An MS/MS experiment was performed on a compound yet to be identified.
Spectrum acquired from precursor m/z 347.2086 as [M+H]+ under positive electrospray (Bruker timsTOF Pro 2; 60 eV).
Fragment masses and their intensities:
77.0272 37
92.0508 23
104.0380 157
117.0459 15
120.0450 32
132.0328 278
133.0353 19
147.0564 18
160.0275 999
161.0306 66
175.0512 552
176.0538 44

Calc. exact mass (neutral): 346.2005. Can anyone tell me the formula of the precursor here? C18H27N4O3+. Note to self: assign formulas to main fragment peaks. 175.0512 C9H7N2O2+, 160.0275 C8H4N2O2+, 132.0328 C7H4N2O+. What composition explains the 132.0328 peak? C7H4N2O+. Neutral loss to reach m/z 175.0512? C9H20N2O. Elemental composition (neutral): C18H26N4O3. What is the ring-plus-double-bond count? 8. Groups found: amide, alcohol, methoxy, tertiary amine, pyridine, piperazine, pyrazole. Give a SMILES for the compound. O=C(c1cnn2cccc(OC)c12)N1CCN(CC(C)(C)O)CC1C.
